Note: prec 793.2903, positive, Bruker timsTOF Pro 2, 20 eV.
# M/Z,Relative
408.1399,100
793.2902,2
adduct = [2M+Na]+
formula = C19H22F3NO4
rdbe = 8
